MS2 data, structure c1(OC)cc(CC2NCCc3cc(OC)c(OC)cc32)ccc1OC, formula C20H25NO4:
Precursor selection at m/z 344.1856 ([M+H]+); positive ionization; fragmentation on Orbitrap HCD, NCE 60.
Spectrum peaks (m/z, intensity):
91.0540 5
107.0490 15
108.0568 5
135.0440 5
136.0518 8
143.0492 6
144.0570 8
145.0648 8
148.0757 10
150.0676 6
151.0754 100
158.0727 35
159.0442 8
159.0808 6
165.0913 6
174.0678 28
176.0709 16
177.0787 21
189.0912 12
192.1021 87
